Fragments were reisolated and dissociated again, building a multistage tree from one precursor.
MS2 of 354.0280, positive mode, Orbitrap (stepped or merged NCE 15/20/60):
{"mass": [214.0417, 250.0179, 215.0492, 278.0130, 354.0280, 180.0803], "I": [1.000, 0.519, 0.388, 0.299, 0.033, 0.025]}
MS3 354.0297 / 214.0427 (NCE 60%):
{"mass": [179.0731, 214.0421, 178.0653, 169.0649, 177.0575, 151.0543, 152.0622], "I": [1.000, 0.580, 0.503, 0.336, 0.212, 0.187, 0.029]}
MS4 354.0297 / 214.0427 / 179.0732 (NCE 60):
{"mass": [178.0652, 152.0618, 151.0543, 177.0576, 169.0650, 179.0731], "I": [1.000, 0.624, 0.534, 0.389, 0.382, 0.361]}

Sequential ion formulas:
C16H14Cl2NO4+, minus C3H5ClO4 gives C13H9ClN+, minus Cl gives C13H9N+
1. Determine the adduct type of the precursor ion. [M+H]+
2. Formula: C16H13Cl2NO4
3. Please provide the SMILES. O=C(O)COC(=O)Cc1ccccc1Nc1c(Cl)cccc1Cl
4. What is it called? Aceclofenac
